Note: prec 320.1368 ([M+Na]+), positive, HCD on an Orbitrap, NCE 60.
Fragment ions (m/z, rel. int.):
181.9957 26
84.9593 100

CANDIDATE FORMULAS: C17H19N3O2 (-0.5 ppm), C9H21ClFN7O (-1.5 ppm), C11H25Cl2N5 (-3.8 ppm); 12 CHNOPSFCl formulas within 5 ppm
FORMULA: C17H19N3O2
GROUPS: ester, methoxy, benzene ring, pyrrolidine, pyrimidine
SMILES: C1(c2ccccc2)CCN(c2nc(C)cc(C(=O)OC)n2)C1
